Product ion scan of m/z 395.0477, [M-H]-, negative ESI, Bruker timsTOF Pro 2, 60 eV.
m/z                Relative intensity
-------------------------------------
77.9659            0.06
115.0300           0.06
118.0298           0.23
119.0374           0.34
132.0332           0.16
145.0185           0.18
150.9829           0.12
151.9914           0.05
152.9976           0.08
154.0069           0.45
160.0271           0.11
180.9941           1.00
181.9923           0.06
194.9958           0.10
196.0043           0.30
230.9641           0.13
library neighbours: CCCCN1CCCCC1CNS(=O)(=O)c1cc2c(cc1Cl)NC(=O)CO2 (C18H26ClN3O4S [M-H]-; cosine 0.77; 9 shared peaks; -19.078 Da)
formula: C17H17ClN2O5S
precursor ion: C17H16ClN2O5S-
rdbe: 10
smiles: CC1CC1c1ccc(CNS(=O)(=O)c2cc3c(cc2Cl)NC(=O)CO3)o1
